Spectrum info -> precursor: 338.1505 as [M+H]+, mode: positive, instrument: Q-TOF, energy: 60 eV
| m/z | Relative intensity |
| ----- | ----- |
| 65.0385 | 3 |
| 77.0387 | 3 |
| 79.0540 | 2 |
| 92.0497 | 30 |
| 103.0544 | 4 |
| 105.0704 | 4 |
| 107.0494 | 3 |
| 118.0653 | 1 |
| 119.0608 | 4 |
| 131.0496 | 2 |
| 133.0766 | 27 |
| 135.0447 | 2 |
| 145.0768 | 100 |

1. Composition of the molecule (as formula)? C19H19N3O3
2. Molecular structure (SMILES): O=C(CCc1ccc(C(=O)O)cc1)NCCc1nc2ccccc2[nH]1
